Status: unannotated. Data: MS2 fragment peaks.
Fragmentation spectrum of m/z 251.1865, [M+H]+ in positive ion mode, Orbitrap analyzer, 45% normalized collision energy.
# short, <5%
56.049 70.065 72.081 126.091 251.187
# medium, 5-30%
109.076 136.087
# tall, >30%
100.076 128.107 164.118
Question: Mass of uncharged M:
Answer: 250.1794
Question: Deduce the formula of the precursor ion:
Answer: C13H23N4O+
Question: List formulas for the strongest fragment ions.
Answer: 164.118 C9H14N3+; 136.087 C7H10N3+; 128.107 C7H14NO+; 109.076 C6H9N2+; 100.076 C5H10NO+
Question: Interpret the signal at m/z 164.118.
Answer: C9H14N3+
Question: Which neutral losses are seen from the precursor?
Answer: C4H9NO (morpholine) to 164.118
Question: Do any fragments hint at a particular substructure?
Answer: 100.076 = methylene-morpholinium
Question: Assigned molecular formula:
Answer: C13H22N4O
Question: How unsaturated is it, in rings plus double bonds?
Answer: 5
Question: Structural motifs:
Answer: tertiary amine, aniline nitrogen, morpholine, pyrimidine
Question: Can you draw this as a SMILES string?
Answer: Cc1cc(NCCCN2CCOCC2)nc(C)n1
